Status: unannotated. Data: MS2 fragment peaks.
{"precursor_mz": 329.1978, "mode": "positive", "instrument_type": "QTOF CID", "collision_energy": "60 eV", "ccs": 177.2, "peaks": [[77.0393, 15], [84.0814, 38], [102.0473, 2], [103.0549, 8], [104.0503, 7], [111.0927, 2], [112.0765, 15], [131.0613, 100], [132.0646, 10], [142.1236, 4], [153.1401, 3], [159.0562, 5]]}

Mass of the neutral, [M+H]+ basis: 329.1978 - 1.0073 = 328.1905 Da
With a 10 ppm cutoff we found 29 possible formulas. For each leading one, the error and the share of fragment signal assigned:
C11H24N10S -0.3 ppm, 84%
C18H24N4O2 +1.8 ppm, 100%
C11H21FN10O +6.5 ppm, 98%
C13H22F2N8 -9.2 ppm, 86%
The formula C18H24N4O2 best accounts for the observed fragments, at +1.8 ppm and RDBE 9.
Breaking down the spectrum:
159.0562 C9H7N2O+, loss of C9H18N2O
142.1236 C8H16NO+, loss of C10H9N3O
131.0613 C8H7N2+, loss of C10H18N2O2
112.0765 C6H10NO+, loss of C12H15N3O
104.0503 C7H6N+, loss of C11H19N3O2
84.0814 C5H10N+, loss of C13H15N3O2; tetrahydropyridinium (piperidine type)
77.0393 C6H5+, loss of C12H20N4O2; phenyl
Possible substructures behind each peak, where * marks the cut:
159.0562 *C(=O)Cc1ccc2cn[nH]c2c1
131.0613 *Cc1ccc2cn[nH]c2c1
84.0814 *C1CCCN(*)C1
Assigned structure CCCNC(=O)C1CCCN(C(=O)Cc2ccc3cn[nH]c3c2)C1; molecular formula C18H24N4O2.
Configuration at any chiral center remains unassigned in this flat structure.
